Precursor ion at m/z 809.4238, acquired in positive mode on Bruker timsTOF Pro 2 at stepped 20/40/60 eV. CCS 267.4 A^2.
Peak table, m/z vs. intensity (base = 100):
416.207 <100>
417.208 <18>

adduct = [2M+Na]+
formula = C22H27N5O2
